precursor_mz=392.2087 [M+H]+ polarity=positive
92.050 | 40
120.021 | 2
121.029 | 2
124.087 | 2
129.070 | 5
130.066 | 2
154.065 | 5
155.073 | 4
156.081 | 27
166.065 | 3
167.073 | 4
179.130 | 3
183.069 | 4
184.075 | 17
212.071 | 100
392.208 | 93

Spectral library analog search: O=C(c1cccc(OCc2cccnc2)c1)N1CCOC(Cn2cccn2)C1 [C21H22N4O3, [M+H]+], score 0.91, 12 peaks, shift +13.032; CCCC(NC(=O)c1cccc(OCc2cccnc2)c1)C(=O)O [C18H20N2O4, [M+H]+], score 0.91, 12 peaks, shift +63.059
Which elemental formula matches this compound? C22H25N5O2
Main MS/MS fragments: 212.071 C13H10NO2+; 156.081 C11H10N+; 92.050 C6H6N+
The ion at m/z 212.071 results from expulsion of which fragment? C9H16N4
Give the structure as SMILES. n1c(C2CCN(C(=O)c3cccc(OCc4cccnc4)c3)CC2)n[nH]c1CC
Instrument: Bruker timsTOF Pro 2
Collision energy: 20/40/60 eV combined
CCS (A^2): 191.2
